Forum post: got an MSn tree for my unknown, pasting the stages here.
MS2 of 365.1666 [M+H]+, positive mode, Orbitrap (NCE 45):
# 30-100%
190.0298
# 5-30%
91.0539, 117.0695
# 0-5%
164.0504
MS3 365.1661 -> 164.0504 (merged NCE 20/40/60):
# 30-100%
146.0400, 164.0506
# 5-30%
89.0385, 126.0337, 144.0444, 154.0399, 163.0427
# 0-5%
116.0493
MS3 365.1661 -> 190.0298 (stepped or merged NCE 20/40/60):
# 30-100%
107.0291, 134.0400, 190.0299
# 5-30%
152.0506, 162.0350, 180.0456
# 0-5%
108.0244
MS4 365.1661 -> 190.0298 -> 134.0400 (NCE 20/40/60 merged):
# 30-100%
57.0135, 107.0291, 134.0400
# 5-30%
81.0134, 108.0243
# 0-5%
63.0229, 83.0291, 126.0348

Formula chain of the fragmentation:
C22H22FN2O2+ -(C13H15NO)-> C9H7FNO+
C22H22FN2O2+ -(C12H17N)-> C10H5FNO2+ -(C2O2)-> C8H5FN+
{"formula": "C22H21FN2O2", "smiles": "CC1C(Cc2ccccc2)CCN1C(=O)c1cc(F)c2[nH]c(=O)ccc2c1"}
